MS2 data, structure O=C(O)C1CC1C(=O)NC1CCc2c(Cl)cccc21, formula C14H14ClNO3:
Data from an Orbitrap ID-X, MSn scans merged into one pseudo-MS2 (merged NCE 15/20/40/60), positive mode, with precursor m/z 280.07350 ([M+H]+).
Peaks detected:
41.03859 7 C3H5+
44.01310 29 CH2NO+
56.04943 6 C3H6N+
57.03342 7 C3H5O+
63.02286 5
65.03851 6
69.03338 10 C4H5O+
84.04430 13 C4H6NO+
89.03851 11 C7H5+
112.03922 70 C5H6NO2+
113.02326 77 C5H5O3+
115.05417 77 C9H7+
116.06198 75 C9H8+
130.04974 84 C5H8NO3+
151.03087 100 C9H8Cl+
280.07348 12 C14H15ClNO3+
